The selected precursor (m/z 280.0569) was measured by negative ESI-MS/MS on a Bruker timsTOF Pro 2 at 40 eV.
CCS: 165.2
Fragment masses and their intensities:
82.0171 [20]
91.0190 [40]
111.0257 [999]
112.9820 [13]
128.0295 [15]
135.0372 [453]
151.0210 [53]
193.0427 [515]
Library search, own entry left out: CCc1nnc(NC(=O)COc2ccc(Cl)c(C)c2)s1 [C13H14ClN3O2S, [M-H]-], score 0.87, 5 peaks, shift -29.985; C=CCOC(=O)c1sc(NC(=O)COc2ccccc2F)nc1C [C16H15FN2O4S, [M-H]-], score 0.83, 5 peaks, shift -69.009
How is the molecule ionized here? [M-H]-
What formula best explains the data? C12H12FN3O2S
Precursor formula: C12H11FN3O2S-
Formula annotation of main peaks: 151.0210 C8H4FO2-, 111.0257 C6H4FO-, 91.0190 C6H3O-
To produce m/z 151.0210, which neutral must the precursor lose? C4H7N3S
Predicted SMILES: CCc1nnc(NC(=O)COc2ccc(F)cc2)s1
